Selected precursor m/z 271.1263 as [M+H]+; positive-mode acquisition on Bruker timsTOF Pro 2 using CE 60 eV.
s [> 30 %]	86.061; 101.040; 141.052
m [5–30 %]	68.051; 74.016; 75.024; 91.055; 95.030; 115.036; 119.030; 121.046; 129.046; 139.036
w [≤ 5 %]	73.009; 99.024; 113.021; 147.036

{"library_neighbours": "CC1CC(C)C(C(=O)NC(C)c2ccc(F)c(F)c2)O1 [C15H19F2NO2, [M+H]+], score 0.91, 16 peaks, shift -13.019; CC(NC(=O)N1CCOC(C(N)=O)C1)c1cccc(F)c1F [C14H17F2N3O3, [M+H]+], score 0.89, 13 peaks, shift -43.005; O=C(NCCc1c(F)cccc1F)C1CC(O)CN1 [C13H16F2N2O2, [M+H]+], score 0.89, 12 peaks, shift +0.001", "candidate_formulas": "C11H21F2O3P (-2.3 ppm), C13H16F2N2O2 (+3.8 ppm), C8H14F4N6 (-9.6 ppm); 22 CHNOPSFCl formulas within 10 ppm", "formula": "C13H16F2N2O2", "precursor_ion": "C13H17F2N2O2+", "fragments": "141.052 C8H7F2+; 139.036 C8H5F2+; 115.036 C6H5F2+; 86.061 C4H8NO+; 68.051 C4H6N+", "smiles": "CC(NC(=O)C1CC(O)CN1)c1ccc(F)c(F)c1", "name": "N-[1-(3,4-difluorophenyl)ethyl]-4-hydroxypyrrolidine-2-carboxamide"}
